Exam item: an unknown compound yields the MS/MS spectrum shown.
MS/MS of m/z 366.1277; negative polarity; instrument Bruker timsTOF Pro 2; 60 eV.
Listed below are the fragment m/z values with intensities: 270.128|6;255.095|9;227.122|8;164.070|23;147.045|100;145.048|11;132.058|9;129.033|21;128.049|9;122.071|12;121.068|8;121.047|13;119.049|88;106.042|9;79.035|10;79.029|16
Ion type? [M+HCOO]-. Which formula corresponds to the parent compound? C16H17F2N3O2. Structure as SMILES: CC(NC(=O)CCc1cccc(OC(F)F)c1)c1cnccn1. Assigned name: 3-[3-(difluoromethoxy)phenyl]-N-[1-(pyrazin-2-yl)ethyl]propanamide.
